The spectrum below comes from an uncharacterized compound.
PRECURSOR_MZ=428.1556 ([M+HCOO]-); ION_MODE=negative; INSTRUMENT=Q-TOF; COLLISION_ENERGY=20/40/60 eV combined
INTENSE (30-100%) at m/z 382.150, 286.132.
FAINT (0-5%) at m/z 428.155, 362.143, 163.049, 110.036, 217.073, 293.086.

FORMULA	C17H20F3N5O2
GROUPS	amide, pyridine, morpholine, pyrazole, trifluoromethyl
SMILES	O=C(NCc1cccnc1N1CCOCC1)c1cnn(CCC(F)(F)F)c1
